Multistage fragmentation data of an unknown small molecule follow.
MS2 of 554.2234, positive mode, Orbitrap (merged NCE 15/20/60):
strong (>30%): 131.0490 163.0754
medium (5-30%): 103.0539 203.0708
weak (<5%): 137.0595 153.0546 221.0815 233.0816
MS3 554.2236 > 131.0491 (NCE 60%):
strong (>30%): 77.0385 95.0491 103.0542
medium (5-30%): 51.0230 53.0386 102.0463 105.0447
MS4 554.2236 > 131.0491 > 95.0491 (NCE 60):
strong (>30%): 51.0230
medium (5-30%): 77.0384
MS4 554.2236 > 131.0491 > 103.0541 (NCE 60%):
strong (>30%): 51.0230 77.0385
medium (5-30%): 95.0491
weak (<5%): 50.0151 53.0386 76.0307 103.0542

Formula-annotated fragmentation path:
C26H36NO12+ -(C17H29NO11)-> C9H7O+ -(C3)-> C6H7O+
C26H36NO12+ -(C17H29NO11)-> C9H7O+ -(CO)-> C8H7+
{"adduct": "[M+NH4]+", "formula": "C26H32O12", "class": "Lignan glycosides", "np_class": "Shikimates and Phenylpropanoids; Lignans; Furofuranoid lignans", "name": "8-Hydroxypinoresinol 4'-glucoside", "smiles": "COc1cc(C2OCC3C(c4ccc(OC5OC(CO)C(O)C(O)C5O)c(OC)c4)OCC23O)ccc1O"}
